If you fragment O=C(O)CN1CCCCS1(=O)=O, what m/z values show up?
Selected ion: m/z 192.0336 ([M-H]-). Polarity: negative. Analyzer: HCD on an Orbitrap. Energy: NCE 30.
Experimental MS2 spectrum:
192.033 11 C6H10NO4S-, 148.043 8 C5H10NO2S-, 134.028 2 C4H8NO2S-, 128.071 3 C6H10NO2-, 126.056 5 C6H8NO2-, 64.970 20 HO2S-, 63.962 100 O2S-
